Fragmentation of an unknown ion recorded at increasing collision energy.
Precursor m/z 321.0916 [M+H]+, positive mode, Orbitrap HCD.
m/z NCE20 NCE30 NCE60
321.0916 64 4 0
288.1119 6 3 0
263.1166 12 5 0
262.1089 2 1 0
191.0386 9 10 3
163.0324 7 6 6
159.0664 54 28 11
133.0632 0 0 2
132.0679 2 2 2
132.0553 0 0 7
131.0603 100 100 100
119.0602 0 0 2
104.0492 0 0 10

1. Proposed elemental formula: C16H12N6S
2. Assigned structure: c1ccc2[nH]c(CSc3n[nH]c4nc5ccccc5n34)nc2c1
